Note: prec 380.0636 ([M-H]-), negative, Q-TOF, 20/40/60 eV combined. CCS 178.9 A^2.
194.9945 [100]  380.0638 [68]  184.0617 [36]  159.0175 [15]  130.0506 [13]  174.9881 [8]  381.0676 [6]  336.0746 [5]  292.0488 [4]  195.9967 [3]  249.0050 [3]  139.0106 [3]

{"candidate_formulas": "C15H19ClF2NO4P (+0.1 ppm), C14H15ClF3N3O4 (+1.5 ppm), C12H19F4NO4S2 (+4.5 ppm), C17H11F4N3O3 (-7.3 ppm); 159 CHNOPSFCl formulas within 10 ppm", "formula": "C14H15ClF3N3O4", "fragments": "336.0746 C13H14ClF3N3O2-, 292.0488 C13H11ClN3O3-, 194.9945 C6H3ClF3N2-, 184.0617 C8H10NO4-, 174.9881 C6H2ClF2N2-, 159.0175 C6H2F3N2-, 130.0506 C5H8NO3-", "smiles": "O=C(O)C1CN(C(=O)CCNc2ncc(C(F)(F)F)cc2Cl)CCO1"}
